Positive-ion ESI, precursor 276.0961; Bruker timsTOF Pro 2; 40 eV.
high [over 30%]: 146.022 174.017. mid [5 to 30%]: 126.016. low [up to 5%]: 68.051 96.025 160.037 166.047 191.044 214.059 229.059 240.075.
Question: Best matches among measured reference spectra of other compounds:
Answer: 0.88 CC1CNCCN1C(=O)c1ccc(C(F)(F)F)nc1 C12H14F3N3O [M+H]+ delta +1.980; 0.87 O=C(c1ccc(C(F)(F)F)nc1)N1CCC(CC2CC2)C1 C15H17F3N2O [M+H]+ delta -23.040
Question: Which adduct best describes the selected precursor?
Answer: [M+H]+
Question: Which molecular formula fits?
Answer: C11H12F3N3O2
Question: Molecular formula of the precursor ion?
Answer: C11H13F3N3O2+
Question: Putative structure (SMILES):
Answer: O=C(NC1CNCC1O)c1ccc(C(F)(F)F)nc1
